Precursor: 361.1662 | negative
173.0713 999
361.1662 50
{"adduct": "[M-H]-", "formula": "C21H22N4O2", "fragments": "173.0713 C10H9N2O-", "rdbe": "13", "smiles": "c1cc2ccc(NC(=O)NCCN3CCc4ccccc43)cc2n(C)c1=O", "instrument": "Orbitrap ID-X", "collision_energy": "20% (normalized)"}
